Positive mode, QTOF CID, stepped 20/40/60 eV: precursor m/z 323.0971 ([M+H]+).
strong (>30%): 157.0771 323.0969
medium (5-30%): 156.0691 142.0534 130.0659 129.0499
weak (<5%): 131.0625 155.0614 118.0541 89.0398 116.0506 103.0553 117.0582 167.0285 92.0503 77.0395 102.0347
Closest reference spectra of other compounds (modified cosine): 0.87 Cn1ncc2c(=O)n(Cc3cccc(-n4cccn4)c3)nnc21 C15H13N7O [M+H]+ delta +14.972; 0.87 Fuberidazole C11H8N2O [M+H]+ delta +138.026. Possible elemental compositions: C13H17ClF2N2O3 (+0.8 ppm), C17H14N4OS (+3.1 ppm), C9H19FO11 (-4.1 ppm), C16H16ClFN2O2 (+4.3 ppm); 73 CHNOPSFCl formulas within 10 ppm. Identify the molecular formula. C17H14N4OS. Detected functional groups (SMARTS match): benzene ring, thiophene, pyrimidine. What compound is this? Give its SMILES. Cc1nc2ccccc2nc1Cn1cnc2c(C)csc2c1=O.
